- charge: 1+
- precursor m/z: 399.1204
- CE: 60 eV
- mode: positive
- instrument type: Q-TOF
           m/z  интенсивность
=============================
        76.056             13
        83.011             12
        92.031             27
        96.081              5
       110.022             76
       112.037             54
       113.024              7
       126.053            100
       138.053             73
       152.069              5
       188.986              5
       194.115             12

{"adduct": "[M+H]+", "formula": "C15H21F3N2O5S", "smiles": "COC(=O)c1coc(S(=O)(=O)NC(C)C2CCN(CC(F)(F)F)CC2)c1", "name": "methyl 5-({1-[1-(2,2,2-trifluoroethyl)piperidin-4-yl]ethyl}sulfamoyl)furan-3-carboxylate"}
